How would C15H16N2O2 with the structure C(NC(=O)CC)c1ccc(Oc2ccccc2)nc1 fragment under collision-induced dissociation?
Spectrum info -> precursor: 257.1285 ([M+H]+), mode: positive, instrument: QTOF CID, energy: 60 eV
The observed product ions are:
77.039 100 C6H5+
78.034 21 C5H4N+
80.050 60 C5H6N+
108.045 53 C6H6NO+
127.055 21
128.060 51
154.066 20 C11H8N+
156.082 23 C11H10N+
Ion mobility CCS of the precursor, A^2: 162.4
